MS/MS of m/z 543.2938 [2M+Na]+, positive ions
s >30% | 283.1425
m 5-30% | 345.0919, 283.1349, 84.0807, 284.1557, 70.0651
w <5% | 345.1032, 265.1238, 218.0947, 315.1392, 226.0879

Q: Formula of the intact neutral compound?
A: C15H20N2O2
Q: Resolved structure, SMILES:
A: CC(C)C(C)(CO)NC(=O)c1ccc2[nH]ccc2c1
Q: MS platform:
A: Bruker timsTOF Pro 2
Q: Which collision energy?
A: 60 eV
Q: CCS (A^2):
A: 239.8
